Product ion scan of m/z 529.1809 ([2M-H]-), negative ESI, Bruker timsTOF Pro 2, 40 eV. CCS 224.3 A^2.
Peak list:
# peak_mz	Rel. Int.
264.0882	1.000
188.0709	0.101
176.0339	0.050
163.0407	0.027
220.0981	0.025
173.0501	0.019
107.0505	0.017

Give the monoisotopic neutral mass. 265.0950
Chemical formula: C13H15NO5
Predicted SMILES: COc1ccc(C(=O)NC2(C(=O)O)CC2)c(OC)c1
